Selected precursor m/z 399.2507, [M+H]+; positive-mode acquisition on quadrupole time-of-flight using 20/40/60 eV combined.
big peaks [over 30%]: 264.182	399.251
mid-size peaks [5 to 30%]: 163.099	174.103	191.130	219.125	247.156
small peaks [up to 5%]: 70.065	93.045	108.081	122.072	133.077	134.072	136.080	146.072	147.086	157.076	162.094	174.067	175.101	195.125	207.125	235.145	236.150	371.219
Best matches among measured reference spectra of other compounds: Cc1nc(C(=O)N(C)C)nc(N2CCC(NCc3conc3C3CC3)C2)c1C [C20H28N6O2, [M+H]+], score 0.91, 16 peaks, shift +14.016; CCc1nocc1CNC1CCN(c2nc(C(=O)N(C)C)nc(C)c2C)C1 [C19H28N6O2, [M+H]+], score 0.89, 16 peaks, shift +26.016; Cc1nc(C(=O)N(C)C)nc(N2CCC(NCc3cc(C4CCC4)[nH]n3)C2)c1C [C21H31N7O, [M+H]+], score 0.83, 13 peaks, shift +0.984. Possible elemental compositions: C19H39ClO6 (-0.2 ppm), C13H32ClFN10O (+0.3 ppm), C21H30N6O2 (+1.0 ppm), C25H34O4 (-5.7 ppm); 53 CHNOPSFCl formulas within 10 ppm. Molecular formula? C21H30N6O2. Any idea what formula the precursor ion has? C21H31N6O2+. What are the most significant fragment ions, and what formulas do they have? 371.219 C19H27N6O2+; 264.182 C13H22N5O+; 247.156 C13H19N4O+; 219.125 C11H15N4O+; 191.130 C10H15N4+; 174.103 C10H12N3+; 163.099 C8H11N4+; 134.072 C7H8N3+. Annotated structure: o1cc(CNC2CCN(c3nc(C(=O)N(C)C)nc(C)c3C)C2)c(C2CCC2)n1.
